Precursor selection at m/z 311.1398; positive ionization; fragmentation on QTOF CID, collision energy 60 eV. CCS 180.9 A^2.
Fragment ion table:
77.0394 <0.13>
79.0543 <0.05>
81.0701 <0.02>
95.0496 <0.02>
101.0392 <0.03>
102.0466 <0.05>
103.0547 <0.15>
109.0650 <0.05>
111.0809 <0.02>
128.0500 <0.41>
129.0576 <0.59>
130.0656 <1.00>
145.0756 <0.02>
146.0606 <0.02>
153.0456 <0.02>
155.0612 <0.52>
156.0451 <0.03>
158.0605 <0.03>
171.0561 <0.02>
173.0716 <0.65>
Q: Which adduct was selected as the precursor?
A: [M+H]+
Q: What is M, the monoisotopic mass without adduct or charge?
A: 310.1317
Q: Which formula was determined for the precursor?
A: C18H19N2O3+
Q: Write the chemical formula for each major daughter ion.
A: 173.0716 C10H9N2O+; 130.0656 C9H8N+; 129.0576 C9H7N+
Q: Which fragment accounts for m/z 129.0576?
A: C9H7N+
Q: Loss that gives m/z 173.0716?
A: C8H10O2
Q: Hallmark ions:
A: 77.0394 = phenyl
Q: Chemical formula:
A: C18H18N2O3
Q: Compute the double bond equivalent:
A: 11
Q: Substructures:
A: amide, methoxy, benzene ring, pyridine, furan
Q: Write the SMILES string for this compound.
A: COCC(NC(=O)c1cccc2ncccc12)c1ccc(C)o1
